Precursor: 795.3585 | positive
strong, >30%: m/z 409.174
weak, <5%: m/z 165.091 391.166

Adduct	[2M+Na]+
Formula	C21H26N2O5
Groups	amide; methoxy; benzene ring; piperidine; furan
Smiles	CCOc1ccc(CNC(=O)C2CCCCN2C(=O)c2ccco2)cc1OC
Instrument	Bruker timsTOF Pro 2
Collision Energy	60 eV
Ccs	267.5
